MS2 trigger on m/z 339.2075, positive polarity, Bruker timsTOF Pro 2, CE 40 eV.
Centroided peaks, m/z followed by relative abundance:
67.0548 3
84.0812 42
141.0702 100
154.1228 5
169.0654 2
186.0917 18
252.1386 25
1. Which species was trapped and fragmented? [M+H]+
2. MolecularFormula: C21H26N2O2
3. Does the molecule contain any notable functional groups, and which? amide, alcohol, tertiary amine, benzene ring, pyrrolidine
4. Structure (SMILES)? c12ccccc1cccc2CC(=O)NC1CCCC1N1CCC(O)C1
